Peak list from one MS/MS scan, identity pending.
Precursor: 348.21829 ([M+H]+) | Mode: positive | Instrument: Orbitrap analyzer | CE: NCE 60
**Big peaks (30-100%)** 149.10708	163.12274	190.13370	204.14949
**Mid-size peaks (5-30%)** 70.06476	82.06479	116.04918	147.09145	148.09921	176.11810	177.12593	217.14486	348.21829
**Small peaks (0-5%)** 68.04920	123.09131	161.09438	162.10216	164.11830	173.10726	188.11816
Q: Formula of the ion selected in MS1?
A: C21H26N5+
Q: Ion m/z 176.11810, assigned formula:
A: C10H14N3+
Q: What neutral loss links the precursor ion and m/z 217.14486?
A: C9H9N
Q: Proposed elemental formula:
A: C21H25N5
Q: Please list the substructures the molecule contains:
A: tertiary amine; aniline nitrogen; nitrile; benzene ring; piperazine; pyrimidine
Q: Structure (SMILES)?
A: Cc1nc(C2CC2)nc(N2CCN(Cc3ccc(C#N)cc3)CC2)c1C
